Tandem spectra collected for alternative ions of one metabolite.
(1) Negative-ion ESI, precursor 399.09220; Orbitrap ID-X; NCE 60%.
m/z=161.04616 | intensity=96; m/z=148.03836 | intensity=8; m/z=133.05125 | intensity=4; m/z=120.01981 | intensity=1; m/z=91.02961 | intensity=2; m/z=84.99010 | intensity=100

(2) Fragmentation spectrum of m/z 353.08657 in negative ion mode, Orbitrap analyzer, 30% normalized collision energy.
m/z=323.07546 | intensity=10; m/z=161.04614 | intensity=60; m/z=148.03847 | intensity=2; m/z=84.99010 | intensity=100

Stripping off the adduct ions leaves 354.0940 from 399.09220 as [M+HCOO]-, 354.0938 from 353.08657 as [M-H]-.
{"formula": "C15H13F3N4O3", "fragments": "from the [M+HCOO]- precursor, 84.99010 CF3O-", "smiles": "o1nc(C)c2c(NC(CO)c3ccccc3OC(F)(F)F)ncnc12"}
